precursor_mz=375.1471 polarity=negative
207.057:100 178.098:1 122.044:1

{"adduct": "[M+HCOO]-", "candidate_formulas": "C17H19FN4O2 (-0.9 ppm), C10H19FN10S (-3.0 ppm), C16H23FO6 (+3.1 ppm), C12H28ClN2O4P (+4.2 ppm); 50 CHNOPSFCl formulas within 10 ppm", "formula": "C17H19FN4O2", "smiles": "CN(Cc1cccnc1)C(=O)CNC(=O)NCc1ccc(F)cc1", "instrument": "Bruker timsTOF Pro 2", "collision_energy": "40 eV", "ccs": "184.4"}
